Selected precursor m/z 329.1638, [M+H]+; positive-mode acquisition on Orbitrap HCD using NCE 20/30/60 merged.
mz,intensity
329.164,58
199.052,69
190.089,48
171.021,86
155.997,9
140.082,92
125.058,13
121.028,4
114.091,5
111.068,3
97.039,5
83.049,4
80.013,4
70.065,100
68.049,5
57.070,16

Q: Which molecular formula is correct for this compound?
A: C14H24N4O3S
Q: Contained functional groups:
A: aniline nitrogen; sulfonamide; pyrrolidine
Q: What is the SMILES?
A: n1nc(N(C)C)ccc1OC1CCN(S(=O)(=O)CCCC)C1
